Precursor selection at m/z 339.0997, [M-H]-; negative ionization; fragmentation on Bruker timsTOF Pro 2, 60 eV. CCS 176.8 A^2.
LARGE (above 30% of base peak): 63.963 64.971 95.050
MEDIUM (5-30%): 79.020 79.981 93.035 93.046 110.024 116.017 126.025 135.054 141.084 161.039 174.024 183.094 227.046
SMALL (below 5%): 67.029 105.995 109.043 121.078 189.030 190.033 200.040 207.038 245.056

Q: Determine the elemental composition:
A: C13H19F3N2O3S
Q: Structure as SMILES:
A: Cc1cc(S(=O)(=O)NC2CCN(CC(F)(F)F)CC2)c(C)o1
